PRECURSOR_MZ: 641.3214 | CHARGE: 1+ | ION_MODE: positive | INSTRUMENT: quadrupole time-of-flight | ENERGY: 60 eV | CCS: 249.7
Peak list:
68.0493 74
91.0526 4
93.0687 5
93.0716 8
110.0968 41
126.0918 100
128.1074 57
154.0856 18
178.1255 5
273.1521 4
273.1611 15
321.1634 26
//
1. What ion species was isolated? [2M+H]+
2. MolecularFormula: C17H24N2O2S
3. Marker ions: 91.0526 = benzyl/tropylium
4. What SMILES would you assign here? CSCc1cccc(CNC(=O)N2C3CCC2CC(O)C3)c1
